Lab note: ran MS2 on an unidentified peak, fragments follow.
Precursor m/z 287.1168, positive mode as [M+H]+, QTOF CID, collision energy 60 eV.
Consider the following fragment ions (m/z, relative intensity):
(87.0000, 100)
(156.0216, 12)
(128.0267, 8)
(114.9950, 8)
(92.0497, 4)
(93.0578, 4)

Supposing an [M+H]+ ion, M works out to 287.1168 - 1.0073 = 286.1095 Da.
Of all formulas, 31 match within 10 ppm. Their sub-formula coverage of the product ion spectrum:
C11H18N4O3S -1.5 ppm, 100%
C13H19ClN2O3 +3.9 ppm, 100%
C12H19N2O4P +4.5 ppm, 100%
While C13H19ClN2O3 and C11H18N4O3S explain an equal share of the peaks, the assignment goes to C13H19ClN2O3 (+3.9 ppm, RDBE 5).
With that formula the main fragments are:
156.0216 C7H7ClNO+, loss of C6H13NO2
128.0267 C6H7ClN+, loss of C7H13NO3
93.0578 C6H7N+, loss of C7H13ClNO3
92.0497 C6H6N+, loss of C7H14ClNO3
We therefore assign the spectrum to COc1ncc(CN2CC(CO)C(CO)C2)cc1Cl, a compound of formula C13H19ClN2O3.
